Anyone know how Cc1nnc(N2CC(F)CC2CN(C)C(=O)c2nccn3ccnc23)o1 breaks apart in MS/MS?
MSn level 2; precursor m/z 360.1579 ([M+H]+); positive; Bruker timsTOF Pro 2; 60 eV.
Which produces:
ions = [(118.040, 999, "C6H4N3+"), (120.056, 183, "C6H6N3+"), (91.030, 147), (83.025, 132), (132.056, 128, "C7H6N3+"), (172.087, 96, "C7H11FN3O+"), (157.064, 89), (161.046, 72, "C7H5N4O+"), (159.067, 67, "C8H7N4+"), (136.051, 58), (158.071, 55), (105.045, 52), (80.050, 51), (93.045, 45), (102.072, 42, "C5H9FN+"), (184.087, 39)]
